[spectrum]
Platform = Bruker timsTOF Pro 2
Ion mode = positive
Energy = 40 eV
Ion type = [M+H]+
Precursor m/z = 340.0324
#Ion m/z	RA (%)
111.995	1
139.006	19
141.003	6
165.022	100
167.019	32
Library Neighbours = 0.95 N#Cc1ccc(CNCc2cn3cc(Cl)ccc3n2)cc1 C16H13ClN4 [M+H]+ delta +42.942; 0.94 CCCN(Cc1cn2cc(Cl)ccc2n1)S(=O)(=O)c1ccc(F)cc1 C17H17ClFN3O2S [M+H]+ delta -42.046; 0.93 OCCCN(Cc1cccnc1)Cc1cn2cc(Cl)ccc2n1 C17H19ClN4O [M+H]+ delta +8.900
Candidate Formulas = C15H9N5OS2 (+0.8 ppm), C14H11ClFN3O2S (+2.0 ppm), C16H10N3O2PS (+5.9 ppm), C9H11F2N5O3S2 (-5.9 ppm), C11H15ClFN3O2S2 (-8.0 ppm); 105 CHNOPSFCl formulas within 10 ppm
Formula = C14H11ClFN3O2S
Precursor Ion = C14H12ClFN3O2S+
Fragments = 165.022 C8H6ClN2+
Rdbe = 10
Smiles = O=S(=O)(NCc1cn2cc(Cl)ccc2n1)c1ccc(F)cc1
